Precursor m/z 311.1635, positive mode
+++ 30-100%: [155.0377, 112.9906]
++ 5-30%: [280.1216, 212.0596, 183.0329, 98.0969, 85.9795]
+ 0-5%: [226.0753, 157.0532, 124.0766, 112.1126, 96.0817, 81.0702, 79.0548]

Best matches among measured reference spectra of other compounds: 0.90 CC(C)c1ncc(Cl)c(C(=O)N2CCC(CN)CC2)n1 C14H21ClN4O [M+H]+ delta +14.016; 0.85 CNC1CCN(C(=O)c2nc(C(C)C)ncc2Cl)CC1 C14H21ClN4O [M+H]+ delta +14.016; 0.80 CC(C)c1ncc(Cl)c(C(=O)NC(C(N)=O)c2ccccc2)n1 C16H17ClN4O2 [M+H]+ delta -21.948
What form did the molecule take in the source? [M+H]+
Possible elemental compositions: C15H23ClN4O (+0.6 ppm), C18H24F2S (-1.5 ppm), C17H23FO4 (-5.8 ppm), C11H27N4O2PS (-9.7 ppm); 33 CHNOPSFCl formulas within 10 ppm
Predicted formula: C15H23ClN4O
Product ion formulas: 155.0377 C7H8ClN2+; 112.9906 C4H2ClN2+; 98.0969 C6H12N+
Structure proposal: CNCC1CCN(C(=O)c2nc(C(C)C)ncc2Cl)CC1
MS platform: Bruker timsTOF Pro 2
Energy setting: 40 eV
CCS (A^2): 168.8
